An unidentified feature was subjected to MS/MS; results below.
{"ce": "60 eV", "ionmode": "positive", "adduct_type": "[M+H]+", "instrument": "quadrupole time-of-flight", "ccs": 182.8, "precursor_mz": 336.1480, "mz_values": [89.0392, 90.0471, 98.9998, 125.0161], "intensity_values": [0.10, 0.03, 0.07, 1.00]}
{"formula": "C17H22ClN3O2", "smiles": "O=C1CCC(C(=O)NC2CCN(Cc3ccc(Cl)cc3)CC2)N1"}
